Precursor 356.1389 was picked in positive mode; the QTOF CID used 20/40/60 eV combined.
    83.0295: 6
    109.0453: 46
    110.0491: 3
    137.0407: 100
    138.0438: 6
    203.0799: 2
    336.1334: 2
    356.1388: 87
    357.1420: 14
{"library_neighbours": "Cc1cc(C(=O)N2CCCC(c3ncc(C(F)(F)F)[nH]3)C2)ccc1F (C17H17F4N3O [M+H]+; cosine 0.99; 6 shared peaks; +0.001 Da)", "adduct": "[M+H]+", "formula": "C17H17F4N3O", "groups": "amide; benzene ring; piperidine; imidazole; trifluoromethyl; aryl fluoride", "name": "1-(3-fluoro-4-methylbenzoyl)-3-[5-(trifluoromethyl)-1H-imidazol-2-yl]piperidine", "smiles": "Cc1ccc(C(=O)N2CCCC(c3ncc(C(F)(F)F)[nH]3)C2)cc1F"}
